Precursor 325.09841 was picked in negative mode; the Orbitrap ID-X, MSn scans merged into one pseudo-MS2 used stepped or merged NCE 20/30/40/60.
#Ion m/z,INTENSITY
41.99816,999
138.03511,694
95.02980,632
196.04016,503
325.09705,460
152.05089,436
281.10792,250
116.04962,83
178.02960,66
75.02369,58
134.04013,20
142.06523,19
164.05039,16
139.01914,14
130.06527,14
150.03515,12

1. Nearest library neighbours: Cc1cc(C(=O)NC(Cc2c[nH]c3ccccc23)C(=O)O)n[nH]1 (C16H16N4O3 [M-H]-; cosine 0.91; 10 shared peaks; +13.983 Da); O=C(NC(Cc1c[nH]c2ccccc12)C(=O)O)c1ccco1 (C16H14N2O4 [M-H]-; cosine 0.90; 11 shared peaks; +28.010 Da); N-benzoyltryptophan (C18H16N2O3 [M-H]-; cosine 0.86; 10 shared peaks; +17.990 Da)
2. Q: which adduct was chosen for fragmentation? [M-H]-
3. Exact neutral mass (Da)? 326.1067
4. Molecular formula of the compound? C18H15FN2O3
5. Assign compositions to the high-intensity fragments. 281.10792 C17H14FN2O-; 116.04962 C8H6N-; 95.02980 C6H4F-; 75.02369 C6H3-; 41.99816 CNO-
6. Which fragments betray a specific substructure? 41.99816 = cyanate
7. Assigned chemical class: Benzoic acids and derivatives
8. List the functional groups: carboxylic acid, amide, benzene ring, indole, aryl fluoride
9. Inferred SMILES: O=C(NC(Cc1c[nH]c2ccccc12)C(=O)O)c1ccc(F)cc1
